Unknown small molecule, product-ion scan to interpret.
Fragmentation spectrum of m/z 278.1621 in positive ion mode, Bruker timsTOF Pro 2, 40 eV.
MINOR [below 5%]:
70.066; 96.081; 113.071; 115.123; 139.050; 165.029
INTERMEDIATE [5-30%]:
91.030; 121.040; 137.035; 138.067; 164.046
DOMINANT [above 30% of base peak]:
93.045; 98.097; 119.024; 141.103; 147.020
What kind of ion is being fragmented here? [M+H]+. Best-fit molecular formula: C13H19N5O2. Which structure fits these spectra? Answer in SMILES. CN1CCC(NC(=O)Nc2cccc(C(N)=O)n2)CC1. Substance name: 6-{[(1-methylpiperidin-4-yl)carbamoyl]amino}pyridine-2-carboxamide.
